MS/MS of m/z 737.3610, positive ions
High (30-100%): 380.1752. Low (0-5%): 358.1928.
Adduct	[2M+Na]+
Formula	C20H24FN3O2
Instrument	Bruker timsTOF Pro 2
Collision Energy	40 eV
Ccs	275.0
